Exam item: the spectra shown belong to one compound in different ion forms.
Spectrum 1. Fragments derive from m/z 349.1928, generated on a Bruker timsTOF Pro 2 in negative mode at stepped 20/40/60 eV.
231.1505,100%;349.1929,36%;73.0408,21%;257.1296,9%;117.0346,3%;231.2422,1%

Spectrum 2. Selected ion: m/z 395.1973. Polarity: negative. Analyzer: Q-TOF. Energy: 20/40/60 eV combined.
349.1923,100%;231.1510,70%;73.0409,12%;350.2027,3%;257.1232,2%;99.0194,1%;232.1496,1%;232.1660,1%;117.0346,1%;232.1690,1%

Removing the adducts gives 350.2001 from 349.1928 as [M-H]-, 350.1991 from 395.1973 as [M+HCOO]-.
{"formula": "C22H26N2O2", "fragments": "from the [M-H]- precursor, 257.1296 C15H17N2O2-; 231.1505 C14H19N2O-; 73.0408 C2H5N2O-", "smiles": "CC1CCCc2ccccc2C1NC(=O)CNC(=O)Cc1ccccc1"}
